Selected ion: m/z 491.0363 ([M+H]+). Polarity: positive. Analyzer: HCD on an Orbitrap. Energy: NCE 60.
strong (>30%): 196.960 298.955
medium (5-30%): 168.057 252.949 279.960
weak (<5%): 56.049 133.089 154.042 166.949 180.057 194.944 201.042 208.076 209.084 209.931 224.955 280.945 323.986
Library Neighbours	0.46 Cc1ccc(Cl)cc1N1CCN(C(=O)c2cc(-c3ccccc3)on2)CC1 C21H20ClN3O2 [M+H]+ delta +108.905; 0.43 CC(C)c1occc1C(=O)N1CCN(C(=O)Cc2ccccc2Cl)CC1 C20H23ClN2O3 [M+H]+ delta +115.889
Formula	C22H20BrClN2O4
Fragments	252.949 C10H6BrO3+; 196.960 C8H6BrO+; 168.057 C9H11ClN+
Smiles	COc1cc(Br)cc2cc(C(=O)N3CCN(c4ccc(C)c(Cl)c4)CC3)c(=O)oc12
